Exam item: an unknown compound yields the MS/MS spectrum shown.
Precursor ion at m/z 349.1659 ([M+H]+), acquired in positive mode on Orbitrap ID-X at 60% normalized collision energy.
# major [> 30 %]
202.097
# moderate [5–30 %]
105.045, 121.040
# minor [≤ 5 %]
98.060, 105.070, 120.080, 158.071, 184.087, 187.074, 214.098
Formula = C20H20N4O2
Smiles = c1ccc(NC(=O)Cn2c(-c3ccncc3)nc(CC)cc2=O)c(C)c1
